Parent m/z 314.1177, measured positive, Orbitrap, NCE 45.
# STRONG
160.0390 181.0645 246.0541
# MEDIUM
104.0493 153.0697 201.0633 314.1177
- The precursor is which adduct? [M+H]+
- Best-fit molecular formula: C21H15NO2
- PRECURSOR_FORMULA: C21H16NO2+
- Compound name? 2-(biphenyl-4-yl)-6-methyl-4H-3,1-benzoxazin-4-one
- Structure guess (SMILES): Cc1ccc2nc(-c3ccc(-c4ccccc4)cc3)oc(=O)c2c1
